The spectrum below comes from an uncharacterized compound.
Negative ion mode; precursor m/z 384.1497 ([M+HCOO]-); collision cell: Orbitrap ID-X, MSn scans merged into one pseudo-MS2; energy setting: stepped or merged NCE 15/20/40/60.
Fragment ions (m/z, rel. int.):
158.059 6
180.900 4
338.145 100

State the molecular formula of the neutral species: C18H21N5S. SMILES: c1csc(C2CCN(CCNc3ncnc4cnccc34)CC2)c1.
